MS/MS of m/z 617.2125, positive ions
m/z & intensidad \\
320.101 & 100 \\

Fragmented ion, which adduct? [2M+Na]+. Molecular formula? C16H15N3O3. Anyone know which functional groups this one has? methoxy, benzene ring. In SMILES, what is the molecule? c1(-c2coc(C3CCC3)n2)nc(-c2ccccc2OC)no1. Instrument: Bruker timsTOF Pro 2. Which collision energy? 40 eV. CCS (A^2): 228.6.
